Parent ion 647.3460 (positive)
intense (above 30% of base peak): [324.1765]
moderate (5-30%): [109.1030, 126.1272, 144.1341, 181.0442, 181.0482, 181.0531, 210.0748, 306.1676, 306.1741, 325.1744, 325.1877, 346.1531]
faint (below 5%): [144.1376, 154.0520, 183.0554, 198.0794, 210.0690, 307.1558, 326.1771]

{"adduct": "[2M+H]+", "neutral_mass": "323.1697", "formula": "C18H23F2NO2", "fragments": "324.1765 C18H24F2NO2+, 144.1376 C8H18NO+, 126.1272 C8H16N+", "groups": "amide, alcohol, benzene ring, aryl fluoride", "smiles": "C(=O)(NCC1(CO)CCCCC1)C1CC1c1c(F)cccc1F", "instrument": "Bruker timsTOF Pro 2", "collision_energy": "stepped 20/40/60 eV"}
